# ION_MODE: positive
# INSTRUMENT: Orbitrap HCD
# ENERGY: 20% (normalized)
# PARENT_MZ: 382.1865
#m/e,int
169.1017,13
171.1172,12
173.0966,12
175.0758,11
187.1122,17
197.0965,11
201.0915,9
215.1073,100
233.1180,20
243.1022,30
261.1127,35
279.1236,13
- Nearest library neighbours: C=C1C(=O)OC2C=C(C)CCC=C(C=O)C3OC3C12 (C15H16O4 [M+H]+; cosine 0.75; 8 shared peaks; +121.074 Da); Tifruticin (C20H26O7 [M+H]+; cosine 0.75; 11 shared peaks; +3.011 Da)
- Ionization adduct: [M+NH4]+
- What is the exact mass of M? 364.1522
- Write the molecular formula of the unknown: C19H24O7
- Please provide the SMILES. C=C(C)C(=O)OC1CC(C)(O)C(=O)CC(O)C(C)=CC2OC(=O)C(=C)C21
